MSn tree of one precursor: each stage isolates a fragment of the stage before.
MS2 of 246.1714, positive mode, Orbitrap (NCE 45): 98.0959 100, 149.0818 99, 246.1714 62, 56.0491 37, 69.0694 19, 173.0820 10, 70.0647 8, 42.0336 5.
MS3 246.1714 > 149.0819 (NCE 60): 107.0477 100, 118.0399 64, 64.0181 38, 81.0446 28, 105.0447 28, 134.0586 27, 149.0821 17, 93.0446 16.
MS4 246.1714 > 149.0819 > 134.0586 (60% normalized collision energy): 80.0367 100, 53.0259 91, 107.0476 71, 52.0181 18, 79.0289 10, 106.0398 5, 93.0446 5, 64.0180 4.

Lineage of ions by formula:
C13H20N5+ -(C6H11N)-> C7H9N4+ -(CH3)-> C6H6N4+
Precursor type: [M+H]+
Give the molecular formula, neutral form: C13H19N5
Structure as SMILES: CC1CCNCC1N(C)c1ncnc2[nH]ccc12
